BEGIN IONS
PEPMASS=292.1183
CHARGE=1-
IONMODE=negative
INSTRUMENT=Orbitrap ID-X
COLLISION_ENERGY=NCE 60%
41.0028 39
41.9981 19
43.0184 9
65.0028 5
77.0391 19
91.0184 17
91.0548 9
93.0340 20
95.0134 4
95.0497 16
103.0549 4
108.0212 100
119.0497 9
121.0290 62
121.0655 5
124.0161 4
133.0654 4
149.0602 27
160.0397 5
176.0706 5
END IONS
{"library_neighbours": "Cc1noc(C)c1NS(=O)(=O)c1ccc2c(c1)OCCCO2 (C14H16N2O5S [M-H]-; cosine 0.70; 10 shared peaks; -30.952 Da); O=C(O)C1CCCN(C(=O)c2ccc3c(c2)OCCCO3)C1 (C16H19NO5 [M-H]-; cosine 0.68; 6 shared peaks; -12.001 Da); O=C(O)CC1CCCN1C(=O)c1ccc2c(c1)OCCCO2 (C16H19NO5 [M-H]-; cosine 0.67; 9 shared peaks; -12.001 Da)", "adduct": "[M-H]-", "neutral_mass": "293.1263", "candidate_formulas": "C9H20N5O4P (+1.0 ppm), C15H19NO5 (-2.5 ppm), C8H16FN7O4 (+2.7 ppm); 10 CHNOPSFCl formulas within 5 ppm", "formula": "C15H19NO5", "precursor_ion": "C15H18NO5-", "diagnostic_ions": "41.9981 = cyanate", "groups": "carboxylic acid, amide, benzene ring", "smiles": "CC(C)C(NC(=O)c1ccc2c(c1)OCCCO2)C(=O)O"}
